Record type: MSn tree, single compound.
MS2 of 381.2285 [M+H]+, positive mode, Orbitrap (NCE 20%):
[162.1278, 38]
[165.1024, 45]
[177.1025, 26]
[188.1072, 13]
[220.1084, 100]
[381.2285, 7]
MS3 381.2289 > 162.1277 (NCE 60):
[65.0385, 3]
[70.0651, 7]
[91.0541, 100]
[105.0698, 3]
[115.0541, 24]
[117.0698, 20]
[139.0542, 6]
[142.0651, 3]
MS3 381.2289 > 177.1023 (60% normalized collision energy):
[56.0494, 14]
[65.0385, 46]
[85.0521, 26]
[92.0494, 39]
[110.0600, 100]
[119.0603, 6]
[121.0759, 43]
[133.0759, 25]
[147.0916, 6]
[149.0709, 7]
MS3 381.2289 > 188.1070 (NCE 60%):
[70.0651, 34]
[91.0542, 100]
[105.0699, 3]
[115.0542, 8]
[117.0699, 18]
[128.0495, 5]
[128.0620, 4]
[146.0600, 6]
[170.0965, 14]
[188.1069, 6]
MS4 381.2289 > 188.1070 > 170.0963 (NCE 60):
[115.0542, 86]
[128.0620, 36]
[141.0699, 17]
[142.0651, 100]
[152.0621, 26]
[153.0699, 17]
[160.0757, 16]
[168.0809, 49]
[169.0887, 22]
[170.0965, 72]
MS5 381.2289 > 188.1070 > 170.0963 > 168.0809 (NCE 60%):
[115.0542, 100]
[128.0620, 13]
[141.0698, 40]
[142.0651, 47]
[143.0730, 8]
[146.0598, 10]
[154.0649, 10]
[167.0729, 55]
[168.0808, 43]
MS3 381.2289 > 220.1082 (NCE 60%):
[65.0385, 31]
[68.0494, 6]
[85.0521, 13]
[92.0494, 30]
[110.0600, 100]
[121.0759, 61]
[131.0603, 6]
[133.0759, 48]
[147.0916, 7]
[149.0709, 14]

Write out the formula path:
C22H29N4O2+ -(C11H13N3O2)-> C11H16N+
C22H29N4O2+ -(C12H16N2O)-> C10H13N2O+
C22H29N4O2+ -(C10H15N3O)-> C12H14NO+ -(H2O)-> C12H12N+ -(H2)-> C12H10N+
C22H29N4O2+ -(C11H15N)-> C11H14N3O2+
formula	C22H28N4O2
smiles	O=C(NCc1cccnc1N1CCOCC1)N1CCCC1Cc1ccccc1
